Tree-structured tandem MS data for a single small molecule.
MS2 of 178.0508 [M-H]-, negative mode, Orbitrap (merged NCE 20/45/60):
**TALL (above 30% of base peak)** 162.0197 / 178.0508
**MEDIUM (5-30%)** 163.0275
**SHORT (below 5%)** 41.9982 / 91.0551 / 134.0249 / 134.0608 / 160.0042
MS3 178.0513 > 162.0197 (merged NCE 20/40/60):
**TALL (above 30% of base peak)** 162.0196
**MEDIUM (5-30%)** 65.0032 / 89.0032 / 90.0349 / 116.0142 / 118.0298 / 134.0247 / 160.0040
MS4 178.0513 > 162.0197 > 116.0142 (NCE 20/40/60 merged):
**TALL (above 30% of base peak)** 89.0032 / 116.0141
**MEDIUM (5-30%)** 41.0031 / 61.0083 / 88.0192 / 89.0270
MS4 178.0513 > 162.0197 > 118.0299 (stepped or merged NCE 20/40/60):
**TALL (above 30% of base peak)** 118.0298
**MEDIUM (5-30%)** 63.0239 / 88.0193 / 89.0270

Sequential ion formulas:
C9H8NO3- -(CH4)-> C8H4NO3- -(CH2O2)-> C7H2NO-
C9H8NO3- -(CH4)-> C8H4NO3- -(CO2)-> C7H4NO-
FORMULA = C9H9NO3
SMILES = CC1NC(=O)c2cc(O)cc(O)c21
